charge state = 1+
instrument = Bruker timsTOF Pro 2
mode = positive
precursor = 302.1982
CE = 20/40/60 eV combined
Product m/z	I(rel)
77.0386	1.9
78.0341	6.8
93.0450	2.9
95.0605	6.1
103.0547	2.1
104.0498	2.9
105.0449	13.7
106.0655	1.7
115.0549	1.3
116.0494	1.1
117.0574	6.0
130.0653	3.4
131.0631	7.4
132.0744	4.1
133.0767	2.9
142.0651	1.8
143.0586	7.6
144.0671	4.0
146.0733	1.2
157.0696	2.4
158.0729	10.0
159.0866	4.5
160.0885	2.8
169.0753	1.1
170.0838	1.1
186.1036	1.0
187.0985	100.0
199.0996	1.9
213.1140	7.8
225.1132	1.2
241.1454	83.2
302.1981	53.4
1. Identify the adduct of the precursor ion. [M+H]+
2. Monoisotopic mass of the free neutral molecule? 301.1903
3. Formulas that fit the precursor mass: C8H25ClFN9 (+1.2 ppm), C16H23N5O (+2.2 ppm), C15H28ClN3O (-3.9 ppm), C15H27NO5 (+6.6 ppm), C13H27N5OS (-9.0 ppm); 10 CHNOPSFCl formulas within 10 ppm
4. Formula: C16H23N5O
5. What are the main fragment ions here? 241.1454 C14H17N4+, 213.1140 C12H13N4+, 187.0985 C10H11N4+, 158.0729 C9H8N3+, 117.0574 C8H7N+, 105.0449 C6H5N2+, 95.0605 C5H7N2+, 78.0341 C5H4N+
6. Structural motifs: alcohol, secondary amine, pyridine, piperidine, pyrazole
7. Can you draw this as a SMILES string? Cc1cnn(-c2cccc(N3CCC(NCCO)CC3)n2)c1
